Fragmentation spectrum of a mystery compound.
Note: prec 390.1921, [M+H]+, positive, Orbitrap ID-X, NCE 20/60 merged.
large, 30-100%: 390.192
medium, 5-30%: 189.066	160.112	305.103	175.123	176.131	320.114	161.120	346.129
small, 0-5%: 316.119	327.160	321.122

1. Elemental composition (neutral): C22H23N5O2
2. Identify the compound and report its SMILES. O=C(O)c1cccc(Nc2ccnc(Nc3ccc(N4CCCCC4)cc3)n2)c1
